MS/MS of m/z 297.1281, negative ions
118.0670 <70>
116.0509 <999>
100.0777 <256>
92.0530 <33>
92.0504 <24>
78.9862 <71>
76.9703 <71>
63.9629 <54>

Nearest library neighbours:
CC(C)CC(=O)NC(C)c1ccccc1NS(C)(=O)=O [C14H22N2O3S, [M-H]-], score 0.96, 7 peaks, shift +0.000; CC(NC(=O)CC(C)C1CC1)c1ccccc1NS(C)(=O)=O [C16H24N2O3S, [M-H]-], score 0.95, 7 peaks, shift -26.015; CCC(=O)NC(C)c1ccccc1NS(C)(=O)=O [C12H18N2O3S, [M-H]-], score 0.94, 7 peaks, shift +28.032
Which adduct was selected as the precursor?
[M-H]-
Molecular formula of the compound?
C14H22N2O3S
Peak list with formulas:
118.0670 C8H8N-; 116.0509 C8H6N-; 100.0777 C5H10NO-; 78.9862 CH3O2S-; 76.9703 CHO2S-
SMILES:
CCC(C)C(=O)NC(C)c1ccccc1NS(C)(=O)=O
Instrument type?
Bruker timsTOF Pro 2
Which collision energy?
60 eV
Collision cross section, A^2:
169.9
